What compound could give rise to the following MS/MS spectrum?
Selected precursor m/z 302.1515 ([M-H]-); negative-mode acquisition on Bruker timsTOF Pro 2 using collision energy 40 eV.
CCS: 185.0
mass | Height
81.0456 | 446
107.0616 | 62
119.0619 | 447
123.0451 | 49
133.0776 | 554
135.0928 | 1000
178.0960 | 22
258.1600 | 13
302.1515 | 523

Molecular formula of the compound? C16H21N3O3
Deduced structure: CC1CCCc2cc(C(=O)NC3CC(C(=O)O)C4CC34)nn21
